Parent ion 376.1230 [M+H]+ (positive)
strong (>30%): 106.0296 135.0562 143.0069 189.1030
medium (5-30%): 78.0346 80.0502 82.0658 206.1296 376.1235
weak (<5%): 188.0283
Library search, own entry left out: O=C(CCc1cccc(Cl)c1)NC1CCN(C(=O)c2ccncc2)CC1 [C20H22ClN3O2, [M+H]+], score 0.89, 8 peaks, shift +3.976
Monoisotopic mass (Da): 375.1150
Which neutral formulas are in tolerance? C19H19ClFN3O2 (+2.0 ppm), C13H21ClF3N3O4 (-4.1 ppm), C12H15F6N5O2 (+7.3 ppm), C17H18ClF4N3 (+8.5 ppm); 103 CHNOPSFCl formulas within 10 ppm
Which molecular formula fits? C19H19ClFN3O2
Precursor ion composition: C19H20ClFN3O2+
Can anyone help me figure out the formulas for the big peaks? 188.0283 C8H8ClFNO+; 143.0069 C7H5ClF+; 82.0658 C5H8N+
SMILES: O=C(Cc1c(F)cccc1Cl)NC1CCN(C(=O)c2ccncc2)CC1
Instrument: Bruker timsTOF Pro 2
Energy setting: 40 eV
CCS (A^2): 191.2
